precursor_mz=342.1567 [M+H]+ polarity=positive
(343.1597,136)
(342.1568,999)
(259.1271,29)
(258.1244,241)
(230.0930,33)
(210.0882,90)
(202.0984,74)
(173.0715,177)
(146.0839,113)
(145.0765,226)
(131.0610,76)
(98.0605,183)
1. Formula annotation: C17H19N5O3
2. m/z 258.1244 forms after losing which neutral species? C3H4N2O
3. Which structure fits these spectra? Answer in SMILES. C1COC(c2nnc(C)o2)CN1C(=O)Cn1c(C)nc2ccccc21
4. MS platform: Bruker timsTOF Pro 2
5. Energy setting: 20/40/60 eV combined
6. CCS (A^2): 177.2
